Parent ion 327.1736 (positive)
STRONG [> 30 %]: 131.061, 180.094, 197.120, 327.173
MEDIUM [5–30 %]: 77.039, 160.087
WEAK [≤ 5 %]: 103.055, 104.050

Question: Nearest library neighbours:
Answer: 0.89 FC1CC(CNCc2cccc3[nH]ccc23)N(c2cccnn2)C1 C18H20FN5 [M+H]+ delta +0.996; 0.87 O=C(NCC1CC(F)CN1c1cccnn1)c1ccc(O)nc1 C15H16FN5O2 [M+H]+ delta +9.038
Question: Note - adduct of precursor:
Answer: [M+H]+
Question: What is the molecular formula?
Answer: C17H19FN6
Question: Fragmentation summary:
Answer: 197.120 C9H14FN4+, 180.094 C9H11FN3+, 160.087 C9H10N3+, 131.061 C8H7N2+, 77.039 C6H5+
Question: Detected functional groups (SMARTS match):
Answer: secondary amine; benzene ring; pyrrolidine; pyrazole
Question: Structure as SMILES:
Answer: FC1CC(CNCc2cccc3cn[nH]c23)N(c2cccnn2)C1
Question: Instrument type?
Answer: Bruker timsTOF Pro 2
Question: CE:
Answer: 20/40/60 eV combined
Question: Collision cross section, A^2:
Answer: 176.4
